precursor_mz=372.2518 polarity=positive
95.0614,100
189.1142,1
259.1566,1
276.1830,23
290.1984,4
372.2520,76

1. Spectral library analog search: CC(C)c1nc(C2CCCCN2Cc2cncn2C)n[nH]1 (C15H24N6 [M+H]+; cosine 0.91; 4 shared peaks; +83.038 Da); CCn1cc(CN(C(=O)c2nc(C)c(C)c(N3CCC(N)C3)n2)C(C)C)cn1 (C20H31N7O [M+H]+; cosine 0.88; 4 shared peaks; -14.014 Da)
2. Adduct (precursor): [M+H]+
3. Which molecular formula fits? C19H29N7O
4. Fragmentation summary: 290.1984 C15H24N5O+, 276.1830 C14H22N5O+, 95.0614 C5H7N2+
5. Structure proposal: Cc1nc(C(=O)N(Cc2cnn(C)c2)C(C)C)nc(N2CCC(N)C2)c1C
6. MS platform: Bruker timsTOF Pro 2
7. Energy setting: stepped 20/40/60 eV
8. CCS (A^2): 192.6
